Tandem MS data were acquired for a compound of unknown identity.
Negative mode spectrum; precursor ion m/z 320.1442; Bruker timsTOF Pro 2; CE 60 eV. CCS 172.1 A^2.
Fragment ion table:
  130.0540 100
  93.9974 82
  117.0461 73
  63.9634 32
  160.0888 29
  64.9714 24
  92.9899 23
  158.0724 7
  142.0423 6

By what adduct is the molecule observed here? [M-H]-
MolecularFormula: C16H23N3O2S
Deduced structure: CN(Cc1nc2ccccc2[nH]1)S(=O)(=O)CCC1CCCC1
